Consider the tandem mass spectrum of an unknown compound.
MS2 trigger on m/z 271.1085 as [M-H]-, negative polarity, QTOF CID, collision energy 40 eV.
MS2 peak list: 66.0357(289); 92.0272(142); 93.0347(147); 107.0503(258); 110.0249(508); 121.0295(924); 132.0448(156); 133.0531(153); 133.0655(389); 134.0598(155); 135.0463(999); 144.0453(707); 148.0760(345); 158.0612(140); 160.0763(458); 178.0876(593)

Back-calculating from [M-H]-, 271.1085 + 1.0073 yields a neutral mass of 272.1158 Da.
Even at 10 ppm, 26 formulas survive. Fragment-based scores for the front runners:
C15H16N2O3 -1.2 ppm, 100%
C9H17N6O2P +2.6 ppm, 100%
C8H16N8OS -3.7 ppm, 92%
C8H13FN8O2 +4.5 ppm, 100%
Rather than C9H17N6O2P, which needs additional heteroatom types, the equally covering C15H16N2O3 is selected (-1.2 ppm, RDBE 9).
So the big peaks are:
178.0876 C10H12NO2-, loss of C5H3NO
160.0763 C10H10NO-, loss of C5H5NO2
144.0453 C9H6NO-, loss of C6H9NO2
135.0463 C8H7O2-, loss of C7H8N2O
133.0655 C9H9O-, loss of C6H6N2O2
121.0295 C7H5O2-, loss of C8H10N2O
110.0249 C5H4NO2-, loss of C10H11NO
Fragmentation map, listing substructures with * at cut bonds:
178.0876 *N1CCOC(c2cccc(O)c2)C1
160.0763 *c1cccc(C2CN(*)CCO2)c1
121.0295 *OC(*)c1cccc(O)c1
110.0249 *C(=O)N1CCOC(*)C1
Structure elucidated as O=C(c1ccc[nH]1)N1CCOC(c2cccc(O)c2)C1; its formula is C15H16N2O3.
